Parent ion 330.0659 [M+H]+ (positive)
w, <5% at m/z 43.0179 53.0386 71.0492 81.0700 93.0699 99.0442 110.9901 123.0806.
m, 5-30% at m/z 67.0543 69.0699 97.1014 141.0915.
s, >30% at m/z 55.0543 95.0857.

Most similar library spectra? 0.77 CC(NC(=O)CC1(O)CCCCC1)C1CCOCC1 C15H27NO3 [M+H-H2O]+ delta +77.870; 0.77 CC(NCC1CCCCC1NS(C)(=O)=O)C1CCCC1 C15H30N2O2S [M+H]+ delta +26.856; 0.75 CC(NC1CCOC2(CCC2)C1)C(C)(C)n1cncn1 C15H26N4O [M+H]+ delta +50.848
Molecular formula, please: C15H17Cl2NO3
Which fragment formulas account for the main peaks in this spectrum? 141.0915 C8H13O2+; 123.0806 C8H11O+; 97.1014 C7H13+; 95.0857 C7H11+; 69.0699 C5H9+; 67.0543 C5H7+; 55.0543 C4H7+; 43.0179 C2H3O+
SMILES: c1(Cl)ccc(Cl)cc1NC(=O)C(C)CC1CC(C)OC1=O
Instrument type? Orbitrap ID-X
Which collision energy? NCE 60%
